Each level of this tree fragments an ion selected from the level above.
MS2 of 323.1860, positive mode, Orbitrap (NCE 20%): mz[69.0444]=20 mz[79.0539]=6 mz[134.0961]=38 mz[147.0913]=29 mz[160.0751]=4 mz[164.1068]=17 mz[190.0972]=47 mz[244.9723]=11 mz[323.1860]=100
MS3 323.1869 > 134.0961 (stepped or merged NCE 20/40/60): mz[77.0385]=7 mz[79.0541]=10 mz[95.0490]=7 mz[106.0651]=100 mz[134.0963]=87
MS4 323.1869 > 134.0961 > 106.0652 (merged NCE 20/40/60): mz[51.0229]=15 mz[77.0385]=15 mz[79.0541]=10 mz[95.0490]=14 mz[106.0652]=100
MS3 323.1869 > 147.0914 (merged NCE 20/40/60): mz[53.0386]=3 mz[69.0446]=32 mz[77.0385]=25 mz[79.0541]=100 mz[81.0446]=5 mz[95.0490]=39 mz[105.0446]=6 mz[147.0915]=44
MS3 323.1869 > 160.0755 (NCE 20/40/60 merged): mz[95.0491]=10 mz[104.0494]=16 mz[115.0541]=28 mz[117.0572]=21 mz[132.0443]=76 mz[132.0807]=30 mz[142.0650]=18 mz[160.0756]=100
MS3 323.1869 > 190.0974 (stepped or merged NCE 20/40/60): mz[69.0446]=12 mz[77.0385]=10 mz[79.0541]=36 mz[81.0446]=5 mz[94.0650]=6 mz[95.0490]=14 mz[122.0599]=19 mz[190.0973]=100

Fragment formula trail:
C19H23N4O+ -(C10H11N3O)-> C9H12N+ -(C2H4)-> C7H8N+
C19H23N4O+ -(C10H12N2O)-> C9H11N2+
C19H23N4O+ -(C9H13N3)-> C10H10NO+
C19H23N4O+ -(C9H11N)-> C10H12N3O+
adduct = [M+H-H2O]+
formula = C19H24N4O2
smiles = O=C(NC1CC(Cn2cccn2)CC1O)N1CCCc2ccccc21
